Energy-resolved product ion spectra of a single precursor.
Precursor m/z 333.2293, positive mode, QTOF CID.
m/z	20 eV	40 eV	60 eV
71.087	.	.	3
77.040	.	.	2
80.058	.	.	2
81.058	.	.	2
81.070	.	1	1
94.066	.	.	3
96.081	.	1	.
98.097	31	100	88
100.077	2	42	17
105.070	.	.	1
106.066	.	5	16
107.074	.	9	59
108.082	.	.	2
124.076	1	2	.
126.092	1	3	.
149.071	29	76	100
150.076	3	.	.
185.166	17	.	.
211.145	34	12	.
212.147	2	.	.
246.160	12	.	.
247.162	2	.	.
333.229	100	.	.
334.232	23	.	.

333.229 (C18H29N4O2+) is most intense at low collision energy but is overtaken by 149.071 (C8H9N2O+) at high collision energy.
{"adduct": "[M+H]+", "fragments": "246.160 C14H20N3O+, 211.145 C11H19N2O2+, 185.166 C10H21N2O+, 149.071 C8H9N2O+, 107.074 C7H9N+, 106.066 C7H8N+, 100.077 C5H10NO+, 98.097 C6H12N+", "formula": "C18H28N4O2", "smiles": "Cc1cncc(CNC(=O)N2CCC(CN3CCOCC3)CC2)c1"}
